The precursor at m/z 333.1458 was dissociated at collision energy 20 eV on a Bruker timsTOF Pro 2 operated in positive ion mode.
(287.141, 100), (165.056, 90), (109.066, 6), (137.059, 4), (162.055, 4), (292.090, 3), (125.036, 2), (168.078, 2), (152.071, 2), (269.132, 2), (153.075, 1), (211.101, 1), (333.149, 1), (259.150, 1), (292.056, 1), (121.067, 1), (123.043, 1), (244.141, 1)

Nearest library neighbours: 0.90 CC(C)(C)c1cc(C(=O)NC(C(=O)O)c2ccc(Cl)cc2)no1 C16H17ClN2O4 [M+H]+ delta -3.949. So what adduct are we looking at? [M+H]+. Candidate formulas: C17H20N2O5 (+3.9 ppm), C12H26FO7P (-4.5 ppm), C13H24F3O4P (+6.3 ppm), C18H21FN2OS (+8.0 ppm), C10H17FN8O4 (+8.6 ppm); 58 CHNOPSFCl formulas within 10 ppm. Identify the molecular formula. C17H20N2O5. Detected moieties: carboxylic acid; amide; methoxy; benzene ring. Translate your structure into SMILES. COc1cccc(C(NC(=O)c2cc(C(C)(C)C)on2)C(=O)O)c1.
